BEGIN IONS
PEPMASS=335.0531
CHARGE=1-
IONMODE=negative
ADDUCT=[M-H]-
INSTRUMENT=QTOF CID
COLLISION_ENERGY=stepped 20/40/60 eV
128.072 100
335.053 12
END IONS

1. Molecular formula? C15H16N2O3S2
2. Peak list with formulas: 128.072 C6H10NO2-
3. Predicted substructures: carboxylic acid, amide, piperidine, thiophene, thiazole
4. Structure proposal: O=C(O)C1CCCN(C(=O)Cc2csc(-c3cccs3)n2)C1
